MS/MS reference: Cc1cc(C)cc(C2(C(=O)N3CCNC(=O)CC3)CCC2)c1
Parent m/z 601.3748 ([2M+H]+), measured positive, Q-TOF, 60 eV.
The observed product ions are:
LOW ABUNDANCE (below 5%): m/z 86.0606 [C4H8NO+]
LESS ABUNDANT (5-30%): m/z 115.0879 [C5H11N2O+]
ABUNDANT (above 30% of base peak): m/z 131.0868 [C10H11+]; 159.1181 [C12H15+]
